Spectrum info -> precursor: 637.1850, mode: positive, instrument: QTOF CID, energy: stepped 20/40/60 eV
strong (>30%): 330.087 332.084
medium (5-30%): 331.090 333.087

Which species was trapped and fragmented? [2M+Na]+
Identify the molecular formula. C16H18ClNO3
